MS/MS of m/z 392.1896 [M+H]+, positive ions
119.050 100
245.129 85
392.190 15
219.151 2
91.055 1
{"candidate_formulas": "C19H23F2N5O2 (+0.9 ppm), C14H24ClF2N9 (+3.1 ppm), C14H23F6N5O (+4.2 ppm), C14H26FN7O3S (+5.5 ppm), C15H29ClF3N3O3 (-6.7 ppm); 78 CHNOPSFCl formulas within 10 ppm", "formula": "C19H23F2N5O2", "fragments": "245.129 C14H17N2O2+", "smiles": "Cc1ccc(C(=O)NC2CCN(C(=O)Nc3cnn(CC(F)F)c3)CC2)cc1", "instrument": "Bruker timsTOF Pro 2", "collision_energy": "20 eV", "ccs": "195.1"}
